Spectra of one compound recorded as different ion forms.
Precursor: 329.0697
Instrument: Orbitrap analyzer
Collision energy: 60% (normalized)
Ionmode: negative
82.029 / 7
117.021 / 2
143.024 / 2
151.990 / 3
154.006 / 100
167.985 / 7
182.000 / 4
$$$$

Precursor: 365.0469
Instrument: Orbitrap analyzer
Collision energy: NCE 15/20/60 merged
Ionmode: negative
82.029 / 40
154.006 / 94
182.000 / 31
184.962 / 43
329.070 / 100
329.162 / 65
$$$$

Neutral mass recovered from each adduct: 330.0770 from 329.0697 as [M-H]-; 330.0775 from 365.0469 as [M+Cl]-.
formula	C17H15ClN2O3
fragments	from the [M-H]- precursor, 82.029 C4H4NO-
smiles	CC(NC(=O)Cn1c(=O)oc2ccc(Cl)cc21)c1ccccc1
